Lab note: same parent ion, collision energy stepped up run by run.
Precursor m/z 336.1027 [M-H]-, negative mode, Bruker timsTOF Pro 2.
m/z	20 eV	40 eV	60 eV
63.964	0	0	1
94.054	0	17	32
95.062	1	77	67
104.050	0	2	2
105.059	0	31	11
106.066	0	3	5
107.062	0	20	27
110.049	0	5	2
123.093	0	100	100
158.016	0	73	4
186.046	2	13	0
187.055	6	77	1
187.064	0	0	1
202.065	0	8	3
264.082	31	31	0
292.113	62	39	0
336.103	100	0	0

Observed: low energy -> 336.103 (C15H18N3O4S-) base peak; high energy -> 123.093 (C7H11N2-) base peak.
What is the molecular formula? C15H19N3O4S. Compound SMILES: CCn1nc(C)c(S(=O)(=O)Nc2ccc(C)c(C(=O)O)c2)c1C.
